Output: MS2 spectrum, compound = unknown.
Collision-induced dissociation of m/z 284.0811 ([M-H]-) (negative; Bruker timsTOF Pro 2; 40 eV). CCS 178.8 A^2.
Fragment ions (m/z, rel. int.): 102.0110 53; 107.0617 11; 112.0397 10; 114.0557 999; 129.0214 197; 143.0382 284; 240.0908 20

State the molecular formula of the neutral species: C12H16ClN3O3
2D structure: Cc1nn(CC(=O)N2CCC(C(=O)O)C2)c(C)c1Cl
